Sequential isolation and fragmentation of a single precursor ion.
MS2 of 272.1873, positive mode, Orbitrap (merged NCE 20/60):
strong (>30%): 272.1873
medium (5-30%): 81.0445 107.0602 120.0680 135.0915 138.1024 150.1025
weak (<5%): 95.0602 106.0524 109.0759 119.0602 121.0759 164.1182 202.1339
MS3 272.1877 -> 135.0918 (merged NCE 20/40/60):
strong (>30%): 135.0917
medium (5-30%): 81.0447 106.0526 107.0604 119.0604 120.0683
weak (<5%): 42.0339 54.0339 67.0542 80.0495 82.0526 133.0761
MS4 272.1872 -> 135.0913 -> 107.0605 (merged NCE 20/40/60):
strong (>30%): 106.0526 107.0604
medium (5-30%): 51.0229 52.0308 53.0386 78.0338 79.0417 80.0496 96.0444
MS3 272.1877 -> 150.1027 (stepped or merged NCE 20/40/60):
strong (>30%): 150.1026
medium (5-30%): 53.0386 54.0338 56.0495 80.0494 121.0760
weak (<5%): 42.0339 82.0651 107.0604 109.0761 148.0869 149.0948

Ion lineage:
C15H22N5+ -(C7H11N3)-> C8H11N2+ -(C2H4)-> C6H7N2+
C15H22N5+ -(C7H10N2)-> C8H12N3+
Q: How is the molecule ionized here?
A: [M+H]+
Q: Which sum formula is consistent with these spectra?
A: C15H21N5
Q: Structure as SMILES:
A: CCc1cc(N2CCC(c3ncc[nH]3)CC2)nc(C)n1
